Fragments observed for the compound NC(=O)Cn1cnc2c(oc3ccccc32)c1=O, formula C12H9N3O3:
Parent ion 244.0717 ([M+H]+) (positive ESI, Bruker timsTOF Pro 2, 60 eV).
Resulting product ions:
peakList = {104.0501: 100, 77.0394: (69, "C6H5+"), 132.0453: 58, 114.0343: 58, 89.0389: 36, 187.0507: (32, "C10H7N2O2+"), 170.0247: (30, "C10H4NO2+"), 116.0498: 20, 169.0409: (14, "C10H5N2O+"), 160.0401: 14, 141.0454: (8, "C9H5N2+"), 144.0453: 6, 102.0340: 3, 88.0188: 3, 131.0609: 3, 142.0539: (3, "C9H6N2+")}
CCS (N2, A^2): 152.4
